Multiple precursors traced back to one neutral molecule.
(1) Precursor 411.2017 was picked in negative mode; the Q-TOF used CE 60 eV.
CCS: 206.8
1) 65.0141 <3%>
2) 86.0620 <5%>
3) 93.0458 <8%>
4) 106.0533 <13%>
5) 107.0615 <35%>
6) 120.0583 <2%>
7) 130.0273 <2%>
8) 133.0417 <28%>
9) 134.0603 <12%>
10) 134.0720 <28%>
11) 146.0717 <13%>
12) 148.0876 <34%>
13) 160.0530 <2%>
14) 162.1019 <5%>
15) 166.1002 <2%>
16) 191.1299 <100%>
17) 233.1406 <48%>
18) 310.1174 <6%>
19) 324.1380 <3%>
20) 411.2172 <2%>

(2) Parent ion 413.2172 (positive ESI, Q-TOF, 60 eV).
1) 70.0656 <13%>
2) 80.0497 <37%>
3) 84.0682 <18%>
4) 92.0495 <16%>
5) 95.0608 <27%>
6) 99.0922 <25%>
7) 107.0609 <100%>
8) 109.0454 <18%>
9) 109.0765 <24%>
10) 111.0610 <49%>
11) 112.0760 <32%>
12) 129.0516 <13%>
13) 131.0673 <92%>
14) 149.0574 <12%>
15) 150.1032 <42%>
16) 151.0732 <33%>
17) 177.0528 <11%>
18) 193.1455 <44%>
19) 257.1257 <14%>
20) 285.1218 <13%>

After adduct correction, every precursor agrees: 412.2090 from 411.2017 as [M-H]-, 412.2099 from 413.2172 as [M+H]+.
FORMULA: C20H27F3N4O2
FRAGMENTS: from the [M+H]+ precursor, 151.0732 C7H10F3+; 131.0673 C7H9F2+; 111.0610 C7H8F+; 107.0609 C6H7N2+; 80.0497 C5H6N+
SMILES: CC(=O)N1CCN(Cc2cccc(NC(=O)C3CCCC(C(F)(F)F)C3)n2)CC1
